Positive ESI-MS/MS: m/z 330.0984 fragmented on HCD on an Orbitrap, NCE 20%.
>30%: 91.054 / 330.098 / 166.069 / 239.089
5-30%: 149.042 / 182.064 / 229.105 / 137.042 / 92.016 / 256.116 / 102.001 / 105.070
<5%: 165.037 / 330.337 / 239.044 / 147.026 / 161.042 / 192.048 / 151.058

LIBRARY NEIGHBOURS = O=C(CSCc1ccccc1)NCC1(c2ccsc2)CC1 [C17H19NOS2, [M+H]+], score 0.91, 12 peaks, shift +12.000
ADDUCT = [M+H-H2O]+
CANDIDATE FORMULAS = C10H14F5N5O3 (0.0 ppm), C18H21NO2S2 (+0.9 ppm), C13H22ClN5S2 (+3.4 ppm); 38 CHNOPSFCl formulas within 5 ppm
FORMULA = C18H21NO2S2
SMILES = OC1(CNC(=O)CSCc2ccccc2)CCCc2sccc21
